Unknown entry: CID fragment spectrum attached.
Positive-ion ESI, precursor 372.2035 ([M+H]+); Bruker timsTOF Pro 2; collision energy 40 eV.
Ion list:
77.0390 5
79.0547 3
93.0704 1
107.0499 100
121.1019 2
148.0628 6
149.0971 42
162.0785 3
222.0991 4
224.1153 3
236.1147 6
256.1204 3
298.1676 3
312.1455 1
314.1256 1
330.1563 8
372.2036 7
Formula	C19H25N5O3
Smiles	CC(C)Oc1cccc(CN(C)c2ncnc3c2ncn3C(CO)CO)c1
Name	2-{6-[methyl({[3-(propan-2-yloxy)phenyl]methyl})amino]-9H-purin-9-yl}propane-1,3-diol
